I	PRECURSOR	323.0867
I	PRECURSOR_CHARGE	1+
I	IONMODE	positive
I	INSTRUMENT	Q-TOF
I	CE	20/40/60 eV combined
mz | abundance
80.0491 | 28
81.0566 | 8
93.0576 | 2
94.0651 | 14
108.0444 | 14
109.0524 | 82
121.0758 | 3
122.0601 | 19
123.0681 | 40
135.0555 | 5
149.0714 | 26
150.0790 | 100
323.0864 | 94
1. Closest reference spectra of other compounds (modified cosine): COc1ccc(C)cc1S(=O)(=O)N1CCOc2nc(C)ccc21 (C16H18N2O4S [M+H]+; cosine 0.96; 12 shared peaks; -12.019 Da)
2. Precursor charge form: [M+H]+
3. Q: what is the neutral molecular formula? C15H15FN2O3S
4. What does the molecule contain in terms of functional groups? sulfonamide; benzene ring; pyridine; aryl fluoride
5. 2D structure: C1CN(S(=O)(=O)c2cc(C)ccc2F)c2ccc(C)nc2O1
